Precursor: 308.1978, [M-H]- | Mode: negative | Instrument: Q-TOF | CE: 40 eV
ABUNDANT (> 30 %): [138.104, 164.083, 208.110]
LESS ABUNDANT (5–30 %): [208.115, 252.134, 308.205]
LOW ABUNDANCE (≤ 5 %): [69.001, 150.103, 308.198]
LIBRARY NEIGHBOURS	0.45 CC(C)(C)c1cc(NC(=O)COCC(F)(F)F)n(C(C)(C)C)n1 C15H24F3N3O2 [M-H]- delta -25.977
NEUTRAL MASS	309.2052
FORMULA	C16H27N3O3
GROUPS	amide; pyrazole
SMILES	CC(C)(C)c1cc(NC(=O)C2COCCO2)n(C(C)(C)C)n1
